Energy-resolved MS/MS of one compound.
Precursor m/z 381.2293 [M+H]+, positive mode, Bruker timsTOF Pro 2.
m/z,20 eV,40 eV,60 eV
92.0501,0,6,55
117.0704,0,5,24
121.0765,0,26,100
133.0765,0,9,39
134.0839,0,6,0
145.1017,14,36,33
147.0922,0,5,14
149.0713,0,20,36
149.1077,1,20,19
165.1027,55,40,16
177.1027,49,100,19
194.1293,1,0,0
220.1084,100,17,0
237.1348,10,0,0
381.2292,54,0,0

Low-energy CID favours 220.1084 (C11H14N3O2+), whereas high-energy CID favours 121.0765 (C7H9N2+).
Formula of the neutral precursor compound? C22H28N4O2. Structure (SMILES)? CC1(C)CC(NC(=O)NCc2cccnc2N2CCOCC2)c2ccccc21.
